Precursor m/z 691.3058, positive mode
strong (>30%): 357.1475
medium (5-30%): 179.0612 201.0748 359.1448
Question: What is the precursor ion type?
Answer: [2M+Na]+
Question: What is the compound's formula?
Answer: C15H22N6OS
Question: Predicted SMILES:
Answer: CCC(NC(=O)NC1CCCn2nc(C)nc21)c1ncc(C)s1
Question: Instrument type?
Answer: Bruker timsTOF Pro 2
Question: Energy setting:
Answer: 40 eV
Question: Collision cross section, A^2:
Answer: 257.2
